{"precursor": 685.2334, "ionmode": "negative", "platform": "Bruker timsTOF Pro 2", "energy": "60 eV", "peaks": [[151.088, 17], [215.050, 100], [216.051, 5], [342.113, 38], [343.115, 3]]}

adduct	[2M-H]-
neutral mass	343.1202
formula	C14H21N3O5S
fragments	342.113 C14H20N3O5S-; 215.050 C8H11N2O3S-; 151.088 C8H11N2O-
smiles	CC1CCC(C(=O)O)N1S(=O)(=O)c1cnn(C2CCOCC2)c1
name	rac-(2R,5R)-5-methyl-1-{[1-(oxan-4-yl)-1H-pyrazol-4-yl]sulfonyl}pyrrolidine-2-carboxylic acid
